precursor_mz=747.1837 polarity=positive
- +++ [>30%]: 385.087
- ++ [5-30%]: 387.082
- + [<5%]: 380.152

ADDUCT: [2M+Na]+
FORMULA: C14H22N2O5S2
INSTRUMENT: Bruker timsTOF Pro 2
COLLISION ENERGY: 20 eV
CCS: 266.2
